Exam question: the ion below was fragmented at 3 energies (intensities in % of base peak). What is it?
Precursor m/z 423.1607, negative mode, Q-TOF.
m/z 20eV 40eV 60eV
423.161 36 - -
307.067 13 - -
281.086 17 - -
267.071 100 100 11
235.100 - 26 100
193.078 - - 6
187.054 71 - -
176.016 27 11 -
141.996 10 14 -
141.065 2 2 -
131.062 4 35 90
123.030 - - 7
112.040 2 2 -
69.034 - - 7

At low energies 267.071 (C14H11N4S-) dominates the spectrum; 235.100 (C14H11N4-) does so at high energies.
1. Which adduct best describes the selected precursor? [M-H]-
2. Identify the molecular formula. C21H24N6O2S
3. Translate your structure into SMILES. Cc1ccccc1-n1c(SCC(=O)NC(C)C(=O)N(C)C)nnc1-c1ccncc1
